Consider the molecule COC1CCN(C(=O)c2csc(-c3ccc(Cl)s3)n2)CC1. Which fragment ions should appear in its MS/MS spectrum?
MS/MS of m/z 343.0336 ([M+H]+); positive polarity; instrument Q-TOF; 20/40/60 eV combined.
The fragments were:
142.960:3
155.968:69
199.940:15 [C7H3ClNS2+]
227.935:100 [C8H3ClNOS2+]
245.945:4
256.961:15 [C9H6ClN2OS2+]
311.008:45 [C13H12ClN2OS2+]
343.035:36 [C14H16ClN2O2S2+]
